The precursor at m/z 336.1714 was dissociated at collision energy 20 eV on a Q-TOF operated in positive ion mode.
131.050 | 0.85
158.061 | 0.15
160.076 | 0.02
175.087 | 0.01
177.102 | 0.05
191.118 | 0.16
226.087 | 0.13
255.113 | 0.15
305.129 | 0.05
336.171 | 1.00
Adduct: [M+H]+
Formula: C20H21N3O2
Precursor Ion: C20H22N3O2+
Smiles: CN1C(=O)CC(CNCc2coc3ccccc23)C1c1cccnc1
